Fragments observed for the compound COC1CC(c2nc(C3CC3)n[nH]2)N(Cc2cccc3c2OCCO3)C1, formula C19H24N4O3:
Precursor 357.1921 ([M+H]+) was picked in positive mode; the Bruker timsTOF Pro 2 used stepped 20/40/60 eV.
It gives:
mz: 149.061; 357.193; 77.040; 207.125; 105.034; 91.055; 103.055; 175.099; 248.129; 93.071; 121.066
Relative intensity: 999; 673; 91; 70; 61; 52; 49; 48; 40; 39; 33
Collision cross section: 181.3
